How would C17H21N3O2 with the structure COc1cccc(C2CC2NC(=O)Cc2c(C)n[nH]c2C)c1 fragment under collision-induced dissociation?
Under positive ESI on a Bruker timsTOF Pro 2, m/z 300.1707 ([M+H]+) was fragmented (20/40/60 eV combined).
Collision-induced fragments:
MZ: 68.0502, y: 4 | MZ: 91.0548, y: 21 | MZ: 107.0497, y: 3 | MZ: 109.0764, y: 100 | MZ: 115.0550, y: 7 | MZ: 117.0705, y: 5 | MZ: 121.0654, y: 10 | MZ: 131.0502, y: 4 | MZ: 132.0571, y: 6 | MZ: 137.0713, y: 20 | MZ: 147.0809, y: 74 | MZ: 154.0978, y: 3 | MZ: 164.1075, y: 25 | MZ: 300.1711, y: 27
